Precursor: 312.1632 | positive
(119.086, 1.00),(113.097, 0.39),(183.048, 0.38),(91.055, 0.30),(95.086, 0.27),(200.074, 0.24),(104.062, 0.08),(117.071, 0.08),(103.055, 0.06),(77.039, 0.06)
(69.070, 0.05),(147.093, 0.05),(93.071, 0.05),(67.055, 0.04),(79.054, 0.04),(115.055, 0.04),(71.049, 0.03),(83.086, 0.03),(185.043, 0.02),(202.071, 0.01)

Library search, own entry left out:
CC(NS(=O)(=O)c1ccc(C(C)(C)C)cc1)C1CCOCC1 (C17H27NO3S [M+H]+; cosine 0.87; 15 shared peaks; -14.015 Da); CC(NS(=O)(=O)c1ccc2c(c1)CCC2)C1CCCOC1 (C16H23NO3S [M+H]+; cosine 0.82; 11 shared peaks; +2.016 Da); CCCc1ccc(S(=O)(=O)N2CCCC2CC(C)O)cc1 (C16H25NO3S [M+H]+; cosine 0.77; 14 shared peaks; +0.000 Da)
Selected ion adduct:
[M+H]+
Formula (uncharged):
C16H25NO3S
Q: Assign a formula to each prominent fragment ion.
200.074 C9H14NO2S+; 183.048 C9H11O2S+; 119.086 C9H11+; 117.071 C9H9+; 113.097 C7H13O+; 104.062 C8H8+; 103.055 C8H7+; 95.086 C7H11+
Give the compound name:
2,4,6-trimethyl-N-[1-(oxan-4-yl)ethyl]benzene-1-sulfonamide
SMILES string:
C(C)(NS(=O)(=O)c1c(C)cc(C)cc1C)C1CCOCC1
Which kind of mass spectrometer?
Bruker timsTOF Pro 2
Collision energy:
stepped 20/40/60 eV
CCS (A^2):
166.5
